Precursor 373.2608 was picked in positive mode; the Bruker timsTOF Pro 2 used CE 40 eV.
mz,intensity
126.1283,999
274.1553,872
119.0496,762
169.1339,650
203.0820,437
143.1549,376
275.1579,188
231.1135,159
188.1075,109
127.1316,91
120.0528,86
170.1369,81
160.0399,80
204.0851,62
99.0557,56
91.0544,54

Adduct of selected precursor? [M+H]+
MONOISOTOPIC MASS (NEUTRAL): 372.2525
What's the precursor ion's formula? C21H33N4O2+
Which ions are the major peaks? 274.1553 C15H20N3O2+, 203.0820 C11H11N2O2+, 169.1339 C9H17N2O+, 126.1283 C8H16N+, 119.0496 C8H7O+
Which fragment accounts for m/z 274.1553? C15H20N3O2+
Fragment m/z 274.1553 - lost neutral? C6H13N
Diagnostic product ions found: 91.0544 = benzyl/tropylium
Identify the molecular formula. C21H32N4O2
double_bond_equivalents: 8
What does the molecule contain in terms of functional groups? amide, tertiary amine, urea, benzene ring, piperidine, pyrrolidine
Please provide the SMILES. CC1CCN(CCNC(=O)NCc2cccc(C(=O)N3CCCC3)c2)CC1
